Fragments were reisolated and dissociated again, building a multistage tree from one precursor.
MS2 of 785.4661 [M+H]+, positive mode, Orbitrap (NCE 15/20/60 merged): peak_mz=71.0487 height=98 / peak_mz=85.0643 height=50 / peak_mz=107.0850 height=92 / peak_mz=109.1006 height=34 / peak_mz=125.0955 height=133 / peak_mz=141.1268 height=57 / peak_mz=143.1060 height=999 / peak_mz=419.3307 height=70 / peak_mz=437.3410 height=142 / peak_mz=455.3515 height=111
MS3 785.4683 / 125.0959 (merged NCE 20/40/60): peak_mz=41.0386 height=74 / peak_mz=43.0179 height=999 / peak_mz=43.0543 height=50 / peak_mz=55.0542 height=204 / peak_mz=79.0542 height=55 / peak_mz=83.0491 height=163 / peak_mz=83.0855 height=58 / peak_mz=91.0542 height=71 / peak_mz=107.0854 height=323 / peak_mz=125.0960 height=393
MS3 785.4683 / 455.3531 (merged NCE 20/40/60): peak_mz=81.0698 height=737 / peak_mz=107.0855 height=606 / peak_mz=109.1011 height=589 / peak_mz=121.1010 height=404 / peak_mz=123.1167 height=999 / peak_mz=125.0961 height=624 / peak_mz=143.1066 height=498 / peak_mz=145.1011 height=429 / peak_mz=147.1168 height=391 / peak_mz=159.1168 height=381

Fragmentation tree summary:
C41H69O14+, minus C33H56O13 gives C8H13O+
C41H69O14+, minus C11H22O11 gives C30H47O3+
- Composition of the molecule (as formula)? C41H68O14
- Ontology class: Steroidal glycosides
- Name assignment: Astragaloside IV
- Assigned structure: C1CC(OC2OCC(O)C(O)C2O)C(C)(C)C2C(OC3OC(CO)C(O)C(O)C3O)CC3C4(C)CC(O)C(C5(C)CCC(C(C)(C)O)O5)C4(C)CCC34CC124
- The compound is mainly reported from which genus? Astragalus
